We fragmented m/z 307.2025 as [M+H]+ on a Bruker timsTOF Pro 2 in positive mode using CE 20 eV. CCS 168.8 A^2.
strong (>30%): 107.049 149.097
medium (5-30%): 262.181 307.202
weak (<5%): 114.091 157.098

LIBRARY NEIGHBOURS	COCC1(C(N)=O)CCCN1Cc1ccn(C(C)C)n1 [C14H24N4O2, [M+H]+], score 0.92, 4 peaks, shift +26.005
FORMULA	C17H26N2O3
FRAGMENTS	262.181 C16H24NO2+, 149.097 C10H13O+, 107.049 C7H7O+
SMILES	COCC1(C(N)=O)CCCN1Cc1ccccc1OC(C)C
